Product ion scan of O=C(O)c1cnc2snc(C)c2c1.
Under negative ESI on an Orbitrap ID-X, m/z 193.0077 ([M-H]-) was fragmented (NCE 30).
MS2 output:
149.0172 100 C7H5N2S-
123.0017 18
81.9752 9
